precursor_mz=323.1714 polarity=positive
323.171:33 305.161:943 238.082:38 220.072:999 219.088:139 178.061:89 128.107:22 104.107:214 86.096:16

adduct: [M+H]+
formula: C15H22N4O4
precursor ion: C15H23N4O4+
smiles: C(CO)(NC(=O)CCc1c(C)[nH]c2cc(=O)[nH]n2c1=O)C(C)C
instrument: Orbitrap ID-X
collision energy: 20% (normalized)
